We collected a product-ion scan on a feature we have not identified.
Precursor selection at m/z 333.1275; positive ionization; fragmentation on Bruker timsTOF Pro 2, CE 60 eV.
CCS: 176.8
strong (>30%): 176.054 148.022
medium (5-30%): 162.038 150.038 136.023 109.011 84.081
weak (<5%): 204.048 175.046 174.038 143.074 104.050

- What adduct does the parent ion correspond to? [M+H]+
- Which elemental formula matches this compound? C17H20N2O3S
- Which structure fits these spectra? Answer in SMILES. CC1(C(=O)O)CCN(C(=O)CCCc2nc3ccccc3s2)C1
